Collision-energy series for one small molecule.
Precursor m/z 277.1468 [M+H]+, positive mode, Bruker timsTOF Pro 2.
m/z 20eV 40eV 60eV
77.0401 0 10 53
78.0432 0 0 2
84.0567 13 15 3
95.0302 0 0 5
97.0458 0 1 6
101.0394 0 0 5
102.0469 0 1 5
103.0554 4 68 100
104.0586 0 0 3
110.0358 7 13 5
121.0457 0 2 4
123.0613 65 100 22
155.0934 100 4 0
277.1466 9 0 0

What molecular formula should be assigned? C14H17FN4O. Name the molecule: 1-ethyl-1-[1-(4-fluorophenyl)ethyl]-3-(1H-pyrazol-4-yl)urea. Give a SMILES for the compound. CCN(C(=O)Nc1cn[nH]c1)C(C)c1ccc(F)cc1.
